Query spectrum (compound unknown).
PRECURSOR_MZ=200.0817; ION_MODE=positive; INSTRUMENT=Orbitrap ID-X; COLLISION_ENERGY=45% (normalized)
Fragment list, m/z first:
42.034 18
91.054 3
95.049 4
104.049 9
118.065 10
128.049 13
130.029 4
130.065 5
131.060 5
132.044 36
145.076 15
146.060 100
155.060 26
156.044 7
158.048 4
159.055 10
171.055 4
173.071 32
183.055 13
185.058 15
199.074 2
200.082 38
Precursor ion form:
[M+H-H2O]+
Which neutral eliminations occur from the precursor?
CH3 (a methyl radical) to 185.058; H3N (ammonia) to 183.055
Identify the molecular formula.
C11H11N3O2
SMILES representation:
Cn1cc(Nc2ccccc2)c(C(=O)O)n1
Name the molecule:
1-methyl-4-(phenylamino)-1H-pyrazole-3-carboxylic acid
